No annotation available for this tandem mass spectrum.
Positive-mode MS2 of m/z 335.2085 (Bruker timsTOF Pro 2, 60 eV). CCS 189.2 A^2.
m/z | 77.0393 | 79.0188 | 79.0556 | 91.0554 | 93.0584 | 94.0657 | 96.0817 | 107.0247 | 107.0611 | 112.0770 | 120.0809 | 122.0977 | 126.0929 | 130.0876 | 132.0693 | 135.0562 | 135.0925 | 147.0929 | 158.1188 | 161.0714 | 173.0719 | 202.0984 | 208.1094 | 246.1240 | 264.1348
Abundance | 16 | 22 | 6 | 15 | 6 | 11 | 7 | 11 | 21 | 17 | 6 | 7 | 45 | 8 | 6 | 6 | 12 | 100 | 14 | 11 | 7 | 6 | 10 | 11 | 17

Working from [M+H]+: M = 335.2085 - 1.0073 = 334.2012 Da.
Searched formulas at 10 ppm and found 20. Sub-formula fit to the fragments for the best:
C17H26N4O3 +2.2 ppm, 100%
C11H27N8O2P +5.3 ppm, 66%
C10H23FN10O2 +6.8 ppm, 63%
C22H26N2O -9.8 ppm, 84%
Since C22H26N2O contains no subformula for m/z 264.1348, and C17H26N4O3 yields C13H18N3O3+, the latter is preferred.
Top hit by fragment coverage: C17H26N4O3 [+2.2 ppm, RDBE 7]
With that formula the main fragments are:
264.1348 C13H18N3O3+, loss of C4H9N
147.0929 C9H11N2+, loss of C8H16N2O3
126.0929 C7H12NO+, loss of C10H15N3O2
112.0770 C6H10NO+, loss of C11H17N3O2
107.0611 C6H7N2+, loss of C11H20N2O3
79.0188 C5H3O+, loss of C12H24N4O2
77.0393 C6H5+, loss of C11H22N4O3
Pieces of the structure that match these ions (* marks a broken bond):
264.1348 *OCCN1CCC2(CC1)Cn1nc(C(*)=O)cc1CO2
112.0770 *N(*)CCOCC1CC1
The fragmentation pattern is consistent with n1c(C(N)=O)cc2n1CC1(CCN(CCOCC3CC3)CC1)OC2, formula C17H26N4O3.
